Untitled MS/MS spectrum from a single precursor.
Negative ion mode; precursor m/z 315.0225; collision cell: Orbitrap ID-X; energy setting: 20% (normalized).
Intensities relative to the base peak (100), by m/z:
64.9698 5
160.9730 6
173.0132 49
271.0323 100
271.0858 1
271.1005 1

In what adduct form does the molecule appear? [M-H]-. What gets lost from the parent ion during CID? CO2 (carbon dioxide) to 271.0323. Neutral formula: C10H12N4O4S2. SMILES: Cc1csc(C(=O)O)c1S(=O)(=O)NCc1nncn1C.
